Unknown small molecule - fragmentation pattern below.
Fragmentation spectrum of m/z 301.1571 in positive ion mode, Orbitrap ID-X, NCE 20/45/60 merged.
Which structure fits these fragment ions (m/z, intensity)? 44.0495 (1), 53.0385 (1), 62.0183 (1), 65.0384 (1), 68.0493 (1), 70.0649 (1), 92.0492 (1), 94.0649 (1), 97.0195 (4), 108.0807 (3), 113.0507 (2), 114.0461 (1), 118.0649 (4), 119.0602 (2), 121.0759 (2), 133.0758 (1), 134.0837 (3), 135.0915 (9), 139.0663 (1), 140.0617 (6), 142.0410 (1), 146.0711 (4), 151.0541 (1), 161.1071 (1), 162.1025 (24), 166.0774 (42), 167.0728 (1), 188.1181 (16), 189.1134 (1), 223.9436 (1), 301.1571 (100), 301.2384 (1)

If [M+H]+ is correct, the neutral compound is 301.1571 - 1.0073 = 300.1498 Da.
16 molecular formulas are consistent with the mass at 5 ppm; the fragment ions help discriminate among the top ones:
C15H17FN6 -0.2 ppm, 98%
C8H25N6O2PS +0.3 ppm, 69%
C14H24N2O3S -3.1 ppm, 28%
C12H18F2N6O -4.0 ppm, 98%
C14H21FN2O4 +4.3 ppm, 28%
Tied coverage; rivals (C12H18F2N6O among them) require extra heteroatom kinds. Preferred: C15H17FN6, -0.2 ppm, RDBE 10.
Explaining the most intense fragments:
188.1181 C11H14N3+, loss of C4H4FN3
166.0774 C8H9FN3+, loss of C7H9N3
162.1025 C9H12N3+, loss of C6H6FN3
146.0711 C8H8N3+, loss of C7H10FN3
140.0617 C6H7FN3+, loss of C9H11N3
97.0195 C4H2FN2+, loss of C11H16N4
Confirmed: c1c(C2CC2)ncnc1N1CCN(c2ncncc2F)CC1 (C15H17FN6).
